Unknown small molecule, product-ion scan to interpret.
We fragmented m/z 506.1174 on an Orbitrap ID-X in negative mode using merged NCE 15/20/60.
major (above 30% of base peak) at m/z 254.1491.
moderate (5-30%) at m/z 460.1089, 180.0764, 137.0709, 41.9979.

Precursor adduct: [M+HCOO]-
Neutral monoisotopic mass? 461.1187
Best-matching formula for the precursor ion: C20H26ClFN3O7S-
List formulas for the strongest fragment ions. 41.9979 CNO-
Peak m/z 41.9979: CNO-
Seeing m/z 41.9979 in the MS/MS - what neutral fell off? C19H26ClFN2O6S
Identify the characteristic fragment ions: 41.9979 = cyanate
Q: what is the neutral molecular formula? C19H25ClFN3O5S
Ring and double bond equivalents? 8
What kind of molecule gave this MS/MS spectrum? Benzenoids > Benzene and substituted derivatives > Halobenzenes
Contained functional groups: carbamate; benzene ring; aryl fluoride; aryl chloride
Enter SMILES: CC(C)(C)OC(=O)NC(c1nnc(S(=O)(=O)Cc2c(F)cccc2Cl)o1)C(C)CC
